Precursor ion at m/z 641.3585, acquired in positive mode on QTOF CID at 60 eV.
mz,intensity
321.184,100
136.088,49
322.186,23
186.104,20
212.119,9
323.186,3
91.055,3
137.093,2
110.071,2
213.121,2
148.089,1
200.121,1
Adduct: [2M+H]+
Formula: C18H20N6
Fragments: 321.184 C18H21N6+; 212.119 C13H14N3+; 186.104 C11H12N3+; 136.088 C7H10N3+
Diagnostic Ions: 91.055 = benzyl/tropylium
Smiles: Cc1ccnc(N2CCn3c(CCc4ccccc4)nnc3C2)n1
